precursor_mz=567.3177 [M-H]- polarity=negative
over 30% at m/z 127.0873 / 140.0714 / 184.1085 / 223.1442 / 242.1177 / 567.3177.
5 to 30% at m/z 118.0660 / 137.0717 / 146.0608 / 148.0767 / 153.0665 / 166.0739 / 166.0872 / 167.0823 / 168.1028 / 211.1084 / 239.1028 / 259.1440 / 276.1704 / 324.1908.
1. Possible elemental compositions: C24H41FN10O5 (+0.8 ppm), C31H44N4O6 (-2.0 ppm), C28H45FN4O7 (-4.0 ppm); 121 CHNOPSFCl formulas within 5 ppm
2. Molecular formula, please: C31H44N4O6
3. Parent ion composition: C31H43N4O6-
4. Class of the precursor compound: Amino acids, peptides, and analogues
5. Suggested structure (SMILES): CC(C)CC1NC(=O)C(Cc2ccccc2)NC(=O)C(CCCCCC(=O)C2CO2)NC(=O)C2CCCCN2C1=O
6. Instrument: Orbitrap ID-X
7. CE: merged NCE 20/45/60
